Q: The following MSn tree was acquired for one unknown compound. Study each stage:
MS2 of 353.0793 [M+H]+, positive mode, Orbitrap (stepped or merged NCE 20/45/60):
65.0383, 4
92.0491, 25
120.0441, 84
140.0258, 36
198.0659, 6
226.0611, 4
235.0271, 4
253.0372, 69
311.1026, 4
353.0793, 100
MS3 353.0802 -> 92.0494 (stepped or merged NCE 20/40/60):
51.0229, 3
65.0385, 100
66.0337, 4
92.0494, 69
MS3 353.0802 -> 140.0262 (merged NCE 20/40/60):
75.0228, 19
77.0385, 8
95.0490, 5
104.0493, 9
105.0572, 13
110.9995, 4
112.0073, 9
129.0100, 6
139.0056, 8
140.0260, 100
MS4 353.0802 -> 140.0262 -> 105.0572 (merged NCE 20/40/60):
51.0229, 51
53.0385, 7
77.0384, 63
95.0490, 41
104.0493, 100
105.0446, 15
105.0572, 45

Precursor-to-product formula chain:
C18H14ClN4O2+ -(C12H8ClN3O2)-> C6H6N+
C18H14ClN4O2+ -(C11H7N3O2)-> C7H7ClN+ -(Cl)-> C7H7N+
1. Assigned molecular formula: C18H13ClN4O2
2. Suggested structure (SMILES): c1ccc2[nH]c(C3=C(N)N(c4ccc(Cl)cc4)CC3=O)nc(=O)c2c1
